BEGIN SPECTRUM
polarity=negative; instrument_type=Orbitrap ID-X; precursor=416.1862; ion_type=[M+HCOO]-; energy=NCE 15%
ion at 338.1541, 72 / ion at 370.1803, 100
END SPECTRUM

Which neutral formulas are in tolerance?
C17H29N3O4S (+0.3 ppm), C14H27F2N3O6 (+3.2 ppm), C18H25N7S (-3.3 ppm), C12H24F3N7O3 (-3.4 ppm); 31 CHNOPSFCl formulas within 5 ppm
Chemical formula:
C17H29N3O4S
Elemental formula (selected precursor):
C18H30N3O6S-
What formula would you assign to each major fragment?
370.1803 C17H28N3O4S-; 338.1541 C16H24N3O3S-
Best-matching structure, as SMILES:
COC1(CS(=O)(=O)NC2CC(Cn3cccn3)CC2O)CCCCC1
